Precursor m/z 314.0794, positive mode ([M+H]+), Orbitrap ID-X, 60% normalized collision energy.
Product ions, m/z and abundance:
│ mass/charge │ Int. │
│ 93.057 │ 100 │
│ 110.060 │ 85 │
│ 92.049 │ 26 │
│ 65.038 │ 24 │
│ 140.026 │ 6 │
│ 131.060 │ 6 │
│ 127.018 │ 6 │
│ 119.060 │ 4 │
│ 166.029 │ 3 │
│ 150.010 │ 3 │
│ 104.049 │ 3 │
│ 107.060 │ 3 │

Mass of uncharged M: 313.0730. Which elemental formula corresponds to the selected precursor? C15H13ClN5O+. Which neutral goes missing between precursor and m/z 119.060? C8H6ClN3O. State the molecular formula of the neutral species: C15H12ClN5O. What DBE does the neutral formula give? 12. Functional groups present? amide, benzene ring, pyridine, aryl chloride. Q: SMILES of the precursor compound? c1cc(Cl)cc(-n2cc(C(=O)NCc3ccccn3)nn2)c1. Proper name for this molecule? 1-(3-chlorophenyl)-N-(pyridin-2-ylmethyl)-1H-1,2,3-triazole-4-carboxamide.
